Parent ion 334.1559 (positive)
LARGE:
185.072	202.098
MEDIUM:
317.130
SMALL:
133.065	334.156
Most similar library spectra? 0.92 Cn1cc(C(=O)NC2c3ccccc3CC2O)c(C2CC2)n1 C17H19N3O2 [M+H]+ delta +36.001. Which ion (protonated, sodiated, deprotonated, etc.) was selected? [M+H]+. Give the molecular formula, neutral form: C20H19N3O2. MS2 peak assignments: 317.130 C20H17N2O2+; 202.098 C11H12N3O+; 185.072 C11H9N2O+. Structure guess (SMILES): Cn1ncc(C(=O)NC2c3ccccc3CC2O)c1-c1ccccc1. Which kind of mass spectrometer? Bruker timsTOF Pro 2. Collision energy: 20 eV. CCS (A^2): 174.5.
